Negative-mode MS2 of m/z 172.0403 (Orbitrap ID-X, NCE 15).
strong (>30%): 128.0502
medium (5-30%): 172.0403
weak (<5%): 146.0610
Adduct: [M-H]-
Formula: C10H7NO2
Smiles: O=C(O)c1ccnc2ccccc12
Name: Quinoline-4-carboxylic acid
